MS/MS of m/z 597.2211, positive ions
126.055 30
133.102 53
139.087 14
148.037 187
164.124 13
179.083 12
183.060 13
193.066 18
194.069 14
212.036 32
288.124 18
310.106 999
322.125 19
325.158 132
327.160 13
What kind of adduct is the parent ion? [2M+Na]+. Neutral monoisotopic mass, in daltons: 287.1158. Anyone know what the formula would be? C16H17NO4. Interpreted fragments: 310.106 C16H17NNaO4+, 148.037 C6H7NNaO2+, 126.055 C6H8NO2+. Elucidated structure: Cc1cccc(C(CC(=O)O)NC(=O)c2ccc(C)o2)c1. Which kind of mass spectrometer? Bruker timsTOF Pro 2. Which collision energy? 40 eV. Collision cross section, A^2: 249.7.
